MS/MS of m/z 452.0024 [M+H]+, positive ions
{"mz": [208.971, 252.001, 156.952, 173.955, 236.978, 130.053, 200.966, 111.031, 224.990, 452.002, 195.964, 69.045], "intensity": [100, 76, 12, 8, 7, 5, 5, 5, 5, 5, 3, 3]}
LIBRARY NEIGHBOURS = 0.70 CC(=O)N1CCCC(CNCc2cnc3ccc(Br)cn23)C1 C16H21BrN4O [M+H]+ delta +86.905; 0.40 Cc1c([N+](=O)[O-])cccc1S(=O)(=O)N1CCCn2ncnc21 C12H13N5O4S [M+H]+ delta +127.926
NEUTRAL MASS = 450.9950
FORMULA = C16H14BrN5O4S
FRAGMENTS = 236.978 C8H6BrN4+, 195.964 C7H5BrN2+
RDBE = 12
CLASS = Benzenesulfonamides
GROUPS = nitro, sulfonamide, benzene ring, pyridine, imidazole, aryl bromide
SMILES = c1(Br)ccc2ncc(C=NN(C)S(=O)(=O)c3cc([N+](=O)[O-])ccc3C)n2c1
NAME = PIK-75
INSTRUMENT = Orbitrap ID-X
COLLISION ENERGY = NCE 20/30/60 merged
